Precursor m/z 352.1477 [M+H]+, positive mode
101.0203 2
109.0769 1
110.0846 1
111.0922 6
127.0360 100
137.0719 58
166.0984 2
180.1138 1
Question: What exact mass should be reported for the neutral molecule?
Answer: 351.1394
Question: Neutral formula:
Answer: C17H19F2N3O3
Question: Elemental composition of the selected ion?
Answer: C17H20F2N3O3+
Question: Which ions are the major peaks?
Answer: 127.0360 C7H5F2+; 111.0922 C6H11N2+
Question: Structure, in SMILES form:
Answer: Cc1nn(C)c(C)c1C(=O)N(CCC(=O)O)Cc1ccc(F)c(F)c1
Question: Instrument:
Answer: Bruker timsTOF Pro 2
Question: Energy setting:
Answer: 40 eV
Question: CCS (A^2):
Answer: 180.0
